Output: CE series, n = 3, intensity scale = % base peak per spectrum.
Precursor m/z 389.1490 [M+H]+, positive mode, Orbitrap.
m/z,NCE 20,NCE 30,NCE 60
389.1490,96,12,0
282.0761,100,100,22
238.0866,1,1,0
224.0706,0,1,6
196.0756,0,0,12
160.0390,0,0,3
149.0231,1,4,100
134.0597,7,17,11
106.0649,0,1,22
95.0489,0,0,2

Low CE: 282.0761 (C16H12NO4+) most intense. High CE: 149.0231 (C8H5O3+) most intense.
{"fragments": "282.0761 C16H12NO4+, 196.0756 C13H10NO+, 149.0231 C8H5O3+, 134.0597 C8H8NO+, 106.0649 C7H8N+", "formula": "C23H20N2O4", "smiles": "Cc1ccc(C(=O)N(C)c2ccccc2)cc1NC(=O)c1ccc2c(c1)OCO2"}
